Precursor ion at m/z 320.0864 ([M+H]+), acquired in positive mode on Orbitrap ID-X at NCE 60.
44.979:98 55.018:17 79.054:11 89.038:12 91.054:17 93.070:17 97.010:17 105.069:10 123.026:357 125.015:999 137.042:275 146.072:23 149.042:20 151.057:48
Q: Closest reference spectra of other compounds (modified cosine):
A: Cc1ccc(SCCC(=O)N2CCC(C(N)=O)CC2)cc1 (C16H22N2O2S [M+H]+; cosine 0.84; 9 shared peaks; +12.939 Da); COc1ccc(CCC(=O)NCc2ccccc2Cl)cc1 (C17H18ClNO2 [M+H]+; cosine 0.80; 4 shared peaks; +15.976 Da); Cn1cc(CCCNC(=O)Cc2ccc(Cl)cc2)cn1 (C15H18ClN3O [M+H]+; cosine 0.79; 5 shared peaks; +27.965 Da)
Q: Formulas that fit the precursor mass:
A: C17H18ClNOS (-2.0 ppm), C10H17F4N3S2 (-2.8 ppm), C10H15ClFN7S (+2.8 ppm), C17H15ClFNO2 (+5.0 ppm), C8H11F2N9OS (+5.0 ppm); 33 CHNOPSFCl formulas within 5 ppm
Q: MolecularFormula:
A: C17H18ClNOS
Q: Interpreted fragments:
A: 151.057 C9H11S+, 137.042 C8H9S+, 125.015 C7H6Cl+, 123.026 C7H7S+, 44.979 CHS+
Q: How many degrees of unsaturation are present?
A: 9
Q: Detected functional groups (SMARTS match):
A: amide; thioether; benzene ring; aryl chloride
Q: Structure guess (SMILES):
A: Cc1ccc(SCCC(=O)NCc2ccccc2Cl)cc1
